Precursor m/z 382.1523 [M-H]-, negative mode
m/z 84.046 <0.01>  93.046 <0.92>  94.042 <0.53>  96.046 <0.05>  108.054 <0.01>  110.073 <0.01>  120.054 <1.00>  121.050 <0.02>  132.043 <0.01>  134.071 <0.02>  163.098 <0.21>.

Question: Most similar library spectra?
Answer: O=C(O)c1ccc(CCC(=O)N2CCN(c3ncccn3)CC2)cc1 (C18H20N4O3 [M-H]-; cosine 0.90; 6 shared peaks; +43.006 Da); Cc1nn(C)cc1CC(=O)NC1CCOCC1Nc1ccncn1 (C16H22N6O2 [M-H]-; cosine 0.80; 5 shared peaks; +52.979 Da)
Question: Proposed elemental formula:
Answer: C19H21N5O4
Question: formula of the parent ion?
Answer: C19H20N5O4-
Question: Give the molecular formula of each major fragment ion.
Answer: 96.046 C5H6NO-, 94.042 C4H4N3-, 93.046 C5H5N2-
Question: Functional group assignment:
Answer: carboxylic acid; amide; benzene ring; piperazine; pyrimidine
Question: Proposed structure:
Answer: O=C(O)c1cccc(C(=O)NCCC(=O)N2CCN(c3ncccn3)CC2)c1
Question: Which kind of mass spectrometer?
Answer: Bruker timsTOF Pro 2
Question: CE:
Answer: 60 eV
Question: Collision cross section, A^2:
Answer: 188.8
